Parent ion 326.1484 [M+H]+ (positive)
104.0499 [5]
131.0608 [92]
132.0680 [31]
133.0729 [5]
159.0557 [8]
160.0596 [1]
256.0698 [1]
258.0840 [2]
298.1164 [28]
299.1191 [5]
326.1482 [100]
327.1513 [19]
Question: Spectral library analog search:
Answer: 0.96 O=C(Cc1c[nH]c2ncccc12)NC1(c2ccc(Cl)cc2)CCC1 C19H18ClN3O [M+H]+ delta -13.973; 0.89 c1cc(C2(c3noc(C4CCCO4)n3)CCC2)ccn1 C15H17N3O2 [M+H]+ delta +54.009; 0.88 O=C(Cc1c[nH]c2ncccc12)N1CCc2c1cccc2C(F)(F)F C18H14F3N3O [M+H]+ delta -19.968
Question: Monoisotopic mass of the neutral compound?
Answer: 325.1402
Question: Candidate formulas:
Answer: C16H18F3N3O (+2.9 ppm), C14H15N9O (+3.6 ppm), C11H19N9OS (-6.8 ppm); 38 CHNOPSFCl formulas within 10 ppm
Question: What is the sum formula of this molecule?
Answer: C16H18F3N3O
Question: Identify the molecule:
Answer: N-(cyclobutylmethyl)-2-{1H-pyrrolo[2,3-b]pyridin-3-yl}-N-(2,2,2-trifluoroethyl)acetamide
Question: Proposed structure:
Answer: C(F)(F)(F)CN(CC1CCC1)C(=O)Cc1c[nH]c2ncccc12
Question: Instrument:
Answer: Bruker timsTOF Pro 2
Question: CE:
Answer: 20/40/60 eV combined
Question: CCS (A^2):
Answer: 178.5
